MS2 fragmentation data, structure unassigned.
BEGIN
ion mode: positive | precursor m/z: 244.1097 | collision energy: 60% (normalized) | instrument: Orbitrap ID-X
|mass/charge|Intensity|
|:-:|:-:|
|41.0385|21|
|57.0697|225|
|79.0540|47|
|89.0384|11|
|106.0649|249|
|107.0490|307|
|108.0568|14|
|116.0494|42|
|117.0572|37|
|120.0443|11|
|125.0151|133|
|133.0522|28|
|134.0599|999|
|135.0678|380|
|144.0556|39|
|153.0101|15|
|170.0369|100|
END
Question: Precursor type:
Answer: [M+H]+
Question: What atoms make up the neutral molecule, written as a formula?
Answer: C12H18ClNO2
Question: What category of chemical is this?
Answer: Halophenols
Question: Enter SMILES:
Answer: CC(C)(C)NCC(O)c1ccc(O)cc1Cl
Question: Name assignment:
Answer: Hoku-81
